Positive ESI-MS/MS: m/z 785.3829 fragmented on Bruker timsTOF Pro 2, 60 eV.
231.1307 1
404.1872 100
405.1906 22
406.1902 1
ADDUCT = [2M+Na]+
NEUTRAL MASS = 381.1965
FORMULA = C21H24FN5O
